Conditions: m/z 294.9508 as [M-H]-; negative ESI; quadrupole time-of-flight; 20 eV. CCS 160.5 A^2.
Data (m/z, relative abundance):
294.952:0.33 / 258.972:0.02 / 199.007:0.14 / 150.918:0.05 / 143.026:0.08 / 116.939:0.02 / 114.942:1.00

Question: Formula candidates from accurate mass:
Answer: C9F4O7 (+0.2 ppm), C12H6Cl2N2OS (+1.0 ppm), C10H4F4O2S2 (-2.7 ppm), C9H5N4O2PS2 (-3.6 ppm); 52 CHNOPSFCl formulas within 10 ppm
Question: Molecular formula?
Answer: C12H6Cl2N2OS
Question: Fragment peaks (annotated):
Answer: 150.918 C4HCl2S-; 143.026 C8H3N2O-; 114.942 C4ClS-
Question: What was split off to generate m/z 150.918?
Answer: C8H4N2O
Question: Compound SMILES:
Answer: c1(C#N)cccc(NC(=O)c2cc(Cl)sc2Cl)c1
